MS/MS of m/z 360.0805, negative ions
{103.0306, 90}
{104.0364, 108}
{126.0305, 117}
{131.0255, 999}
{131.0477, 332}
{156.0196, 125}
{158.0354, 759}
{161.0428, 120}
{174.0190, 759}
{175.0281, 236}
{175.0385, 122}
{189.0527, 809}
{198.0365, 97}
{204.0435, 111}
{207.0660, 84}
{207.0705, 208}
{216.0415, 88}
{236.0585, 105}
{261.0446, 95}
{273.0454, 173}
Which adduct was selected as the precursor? [M-H]-
What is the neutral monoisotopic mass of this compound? 361.0874
Top-ranked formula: C17H13F2N3O4
Groups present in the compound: ester, amide, methoxy, benzene ring, pyrazole
Deduced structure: COC(=O)c1n[nH]c2ccc(NC(=O)c3ccc(OC(F)F)cc3)cc12
Instrument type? Bruker timsTOF Pro 2
Energy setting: 60 eV
Collision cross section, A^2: 275.8
